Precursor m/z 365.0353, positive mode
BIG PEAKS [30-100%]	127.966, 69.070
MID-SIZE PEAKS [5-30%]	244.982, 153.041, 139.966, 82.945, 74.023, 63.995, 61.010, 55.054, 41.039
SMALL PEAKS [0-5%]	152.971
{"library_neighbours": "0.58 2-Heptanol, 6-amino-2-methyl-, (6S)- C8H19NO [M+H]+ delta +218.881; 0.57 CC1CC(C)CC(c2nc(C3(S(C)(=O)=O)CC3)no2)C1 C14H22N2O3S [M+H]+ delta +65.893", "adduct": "[M+H]+", "formula": "C12H20Cl4N2O2", "smiles": "O=C(NCCCCCCCCNC(=O)C(Cl)Cl)C(Cl)Cl", "instrument": "Orbitrap ID-X", "collision_energy": "NCE 60%"}
